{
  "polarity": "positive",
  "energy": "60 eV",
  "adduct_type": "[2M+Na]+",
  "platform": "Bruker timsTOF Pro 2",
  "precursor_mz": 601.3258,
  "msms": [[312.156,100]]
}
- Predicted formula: C17H23NO3
